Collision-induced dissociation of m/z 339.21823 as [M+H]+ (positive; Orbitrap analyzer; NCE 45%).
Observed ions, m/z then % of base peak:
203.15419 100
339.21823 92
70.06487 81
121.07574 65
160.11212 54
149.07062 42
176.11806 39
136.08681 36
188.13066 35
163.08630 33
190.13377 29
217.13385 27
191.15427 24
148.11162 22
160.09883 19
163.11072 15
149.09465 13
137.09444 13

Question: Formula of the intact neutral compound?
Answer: C20H26N4O
Question: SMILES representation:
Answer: C1C(C(=O)N2CCN(c3cccc(C)c3C)CC2)CCc2cncn21
